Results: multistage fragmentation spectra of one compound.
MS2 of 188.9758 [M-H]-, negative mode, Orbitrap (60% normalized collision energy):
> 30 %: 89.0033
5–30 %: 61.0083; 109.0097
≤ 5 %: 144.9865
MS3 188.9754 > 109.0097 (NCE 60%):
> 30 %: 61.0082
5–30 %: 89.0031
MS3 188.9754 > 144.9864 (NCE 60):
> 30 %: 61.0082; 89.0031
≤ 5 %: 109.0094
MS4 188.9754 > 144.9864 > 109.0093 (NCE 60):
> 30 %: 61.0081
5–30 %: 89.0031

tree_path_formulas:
C7H3ClFO3- -(CHClO2)-> C6H2FO-
C7H3ClFO3- -(CO2)-> C6H3ClFO- -(ClH)-> C6H2FO-
Q: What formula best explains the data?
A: C7H4ClFO3
Q: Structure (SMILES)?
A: O=C(O)c1cc(F)cc(Cl)c1O
